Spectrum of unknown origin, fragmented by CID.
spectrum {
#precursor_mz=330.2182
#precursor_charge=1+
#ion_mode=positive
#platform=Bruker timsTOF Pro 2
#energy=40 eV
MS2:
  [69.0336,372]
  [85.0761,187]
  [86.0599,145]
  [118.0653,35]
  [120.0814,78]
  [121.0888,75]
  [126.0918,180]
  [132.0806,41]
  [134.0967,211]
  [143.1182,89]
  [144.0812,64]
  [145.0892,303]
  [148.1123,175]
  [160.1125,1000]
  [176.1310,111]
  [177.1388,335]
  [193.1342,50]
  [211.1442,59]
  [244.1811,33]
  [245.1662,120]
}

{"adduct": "[M+H]+", "formula": "C19H27N3O2", "smiles": "CC1CN(C)c2ccccc2CN1C(=O)CCCNC(=O)C1CC1", "name": "N-[4-(1,3-dimethyl-2,3,4,5-tetrahydro-1H-1,4-benzodiazepin-4-yl)-4-oxobutyl]cyclopropanecarboxamide"}
